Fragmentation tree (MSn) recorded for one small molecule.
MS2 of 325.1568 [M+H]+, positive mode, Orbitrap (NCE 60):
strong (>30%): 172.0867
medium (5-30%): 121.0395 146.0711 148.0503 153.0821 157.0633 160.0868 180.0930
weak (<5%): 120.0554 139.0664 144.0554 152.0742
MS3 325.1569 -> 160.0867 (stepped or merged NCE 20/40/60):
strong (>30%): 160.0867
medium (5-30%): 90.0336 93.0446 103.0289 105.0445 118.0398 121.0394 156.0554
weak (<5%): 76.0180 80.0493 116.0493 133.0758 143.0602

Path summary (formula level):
C17H18FN6+ -(C8H8FN3)-> C9H10N3+
1. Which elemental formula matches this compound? C17H17FN6
2. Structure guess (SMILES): N#Cc1cccc(N2CCN(c3ncnc(C4CC4)c3F)CC2)n1
3. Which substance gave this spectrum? 6-[4-(6-Cyclopropyl-5-fluoropyrimidin-4-yl)piperazin-1-yl]pyridine-2-carbonitrile
